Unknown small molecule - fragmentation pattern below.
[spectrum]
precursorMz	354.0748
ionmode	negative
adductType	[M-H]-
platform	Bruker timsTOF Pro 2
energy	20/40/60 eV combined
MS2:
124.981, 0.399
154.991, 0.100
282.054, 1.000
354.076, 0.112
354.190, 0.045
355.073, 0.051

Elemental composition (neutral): C16H18ClNO6
Can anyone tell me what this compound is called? 3-[1-(7-chloro-1,3-dioxaindan-5-yl)-N-(oxan-4-yl)formamido]propanoic acid
Output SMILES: O=C(O)CCN(C(=O)c1cc(Cl)c2c(c1)OCO2)C1CCOCC1
